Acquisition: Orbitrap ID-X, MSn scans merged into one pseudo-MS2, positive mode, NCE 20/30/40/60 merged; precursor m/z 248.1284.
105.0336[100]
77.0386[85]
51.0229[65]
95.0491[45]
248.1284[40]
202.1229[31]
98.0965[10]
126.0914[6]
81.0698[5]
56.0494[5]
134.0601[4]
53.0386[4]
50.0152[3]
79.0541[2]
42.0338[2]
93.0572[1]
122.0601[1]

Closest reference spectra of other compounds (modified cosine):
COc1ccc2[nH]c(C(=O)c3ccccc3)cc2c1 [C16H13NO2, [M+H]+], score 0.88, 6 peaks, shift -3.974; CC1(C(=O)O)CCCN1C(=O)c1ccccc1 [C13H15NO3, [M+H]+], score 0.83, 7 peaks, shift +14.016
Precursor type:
[M+H]+
Formula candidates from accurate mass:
C14H17NO3 (+1.1 ppm), C7H17N7OS (-1.6 ppm), C12H19F2NS (+2.0 ppm), C11H18FNO4 (-3.5 ppm), C9H18ClN5O (+4.6 ppm)
Which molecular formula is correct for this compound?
C14H17NO3
What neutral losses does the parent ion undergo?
CH2O2 (formic acid (or H2O + CO)) to 202.1229
Give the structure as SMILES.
CC1(C(=O)O)CCN(C(=O)c2ccccc2)CC1
